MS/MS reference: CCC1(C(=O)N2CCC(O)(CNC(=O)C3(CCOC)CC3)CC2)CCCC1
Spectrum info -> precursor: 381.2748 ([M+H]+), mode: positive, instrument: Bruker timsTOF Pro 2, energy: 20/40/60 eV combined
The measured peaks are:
85.065 (20, C5H9O+), 97.102 (94, C7H13+), 127.076 (34, C7H11O2+), 178.124 (8, C11H16NO+), 210.149 (14, C12H20NO2+), 239.176 (100, C13H23N2O2+), 363.265 (37, C21H35N2O3+), 381.275 (21, C21H37N2O4+)
Ion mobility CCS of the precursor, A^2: 197.0
